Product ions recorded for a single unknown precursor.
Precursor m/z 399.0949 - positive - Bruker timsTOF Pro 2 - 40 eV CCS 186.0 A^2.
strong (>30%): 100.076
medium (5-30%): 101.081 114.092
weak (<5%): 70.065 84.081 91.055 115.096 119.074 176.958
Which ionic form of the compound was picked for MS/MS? [M+H]+
Neutral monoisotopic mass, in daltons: 398.0867
Assign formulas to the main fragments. 114.092 C6H12NO+, 100.076 C5H10NO+
Which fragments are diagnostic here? 100.076 = methylene-morpholinium
From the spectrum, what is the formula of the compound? C18H20ClFN2O3S
Functional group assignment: tertiary amine; aniline nitrogen; sulfonamide; benzene ring; morpholine; aryl fluoride; aryl chloride
Inferred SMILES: O=S(=O)(c1ccc(F)c(Cl)c1)N(CCN1CCOCC1)c1ccccc1
